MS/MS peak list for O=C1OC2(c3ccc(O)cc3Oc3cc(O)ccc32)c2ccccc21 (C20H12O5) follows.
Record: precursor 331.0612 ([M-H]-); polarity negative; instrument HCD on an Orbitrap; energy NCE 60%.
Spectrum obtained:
strong | 285.0549 [C19H9O3-]
medium | 41.0028 [C2HO-] 215.0861 217.0652 243.0806 [C18H11O-] 286.0625 [C19H10O3-] 287.0702 [C19H11O3-]
weak | 230.0730 241.0649 [C18H9O-] 246.0680 258.0677 [C18H10O2-] 259.0753 [C18H11O2-]
